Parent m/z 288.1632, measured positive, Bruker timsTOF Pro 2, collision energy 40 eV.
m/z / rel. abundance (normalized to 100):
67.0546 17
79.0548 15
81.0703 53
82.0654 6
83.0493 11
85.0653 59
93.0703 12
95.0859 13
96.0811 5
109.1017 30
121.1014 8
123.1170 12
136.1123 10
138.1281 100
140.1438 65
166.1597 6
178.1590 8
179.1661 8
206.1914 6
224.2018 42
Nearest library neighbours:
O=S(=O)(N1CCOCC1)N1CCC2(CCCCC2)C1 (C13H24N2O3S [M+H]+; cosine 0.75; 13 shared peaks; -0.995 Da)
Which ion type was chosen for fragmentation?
[M+H]+
Which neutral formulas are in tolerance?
C14H25NO3S (+1.4 ppm), C7H22FN7O2S (+6.8 ppm), C14H22FNO4 (+9.2 ppm), C12H24F3NOS (+9.9 ppm); 12 CHNOPSFCl formulas within 10 ppm
Candidate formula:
C14H25NO3S
MS2 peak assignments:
140.1438 C9H18N+; 138.1281 C9H16N+; 85.0653 C5H9O+
RDBE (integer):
3
Structure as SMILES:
CC1CCC2(CCN(S(=O)(=O)C3CCOC3C)C2)C1
